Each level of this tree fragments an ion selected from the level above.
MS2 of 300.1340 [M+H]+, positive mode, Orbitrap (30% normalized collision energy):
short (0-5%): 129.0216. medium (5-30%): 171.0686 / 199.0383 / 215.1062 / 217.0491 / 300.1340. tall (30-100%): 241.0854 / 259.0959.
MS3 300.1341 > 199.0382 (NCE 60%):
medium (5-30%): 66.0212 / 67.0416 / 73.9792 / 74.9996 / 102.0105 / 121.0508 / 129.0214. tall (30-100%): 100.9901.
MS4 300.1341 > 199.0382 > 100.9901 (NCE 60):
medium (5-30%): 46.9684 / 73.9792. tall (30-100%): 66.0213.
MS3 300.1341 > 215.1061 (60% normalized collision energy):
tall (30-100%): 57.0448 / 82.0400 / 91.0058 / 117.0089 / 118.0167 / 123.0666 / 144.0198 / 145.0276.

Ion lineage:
C11H19ClN7O+ -(C4H11N3)-> C7H8ClN4O+
C11H19ClN7O+ -(C2H3N3O)-> C9H16ClN4+
1. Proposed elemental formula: C11H18ClN7O
2. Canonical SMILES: CCN(c1nc(N)c(C(=O)N=C(N)N)nc1Cl)C(C)C
3. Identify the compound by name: EIPA
